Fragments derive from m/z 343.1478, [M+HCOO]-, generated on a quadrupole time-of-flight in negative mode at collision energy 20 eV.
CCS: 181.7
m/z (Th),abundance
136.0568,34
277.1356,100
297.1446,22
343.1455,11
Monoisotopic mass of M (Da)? 298.1493
Which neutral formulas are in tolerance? C15H20F2N2O2 (+1.0 ppm), C17H24ClFO (-1.3 ppm), C10H18N8O3 (-2.0 ppm); 25 CHNOPSFCl formulas within 10 ppm
What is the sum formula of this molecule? C15H20F2N2O2
What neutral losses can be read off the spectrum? CH2O2 (formic acid from the adduct) to 297.1446
Detected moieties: alcohol; urea; benzene ring
Identify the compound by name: 1-{[4-(difluoromethyl)phenyl]methyl}-3-[(3-hydroxycyclopentyl)methyl]urea
Elucidated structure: O=C(NCc1ccc(C(F)F)cc1)NCC1CCC(O)C1
